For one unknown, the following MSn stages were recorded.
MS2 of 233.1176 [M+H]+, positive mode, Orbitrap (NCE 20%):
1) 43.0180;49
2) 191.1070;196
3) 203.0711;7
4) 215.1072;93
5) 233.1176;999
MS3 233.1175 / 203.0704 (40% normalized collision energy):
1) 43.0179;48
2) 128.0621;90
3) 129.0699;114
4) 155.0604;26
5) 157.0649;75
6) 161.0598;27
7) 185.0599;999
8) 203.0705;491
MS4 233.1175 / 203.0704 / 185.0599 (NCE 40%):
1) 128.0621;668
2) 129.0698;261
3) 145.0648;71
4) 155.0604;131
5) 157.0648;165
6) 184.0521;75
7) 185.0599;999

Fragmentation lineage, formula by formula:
C14H17O3+, minus C2H6 gives C12H11O3+, minus H2O gives C12H9O2+
Chemical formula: C14H16O3
NP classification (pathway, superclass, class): Terpenoids > Meroterpenoids
Suggested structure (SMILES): COc1cc2c(cc1C(C)=O)C=CC(C)(C)O2
Name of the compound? Encecalin
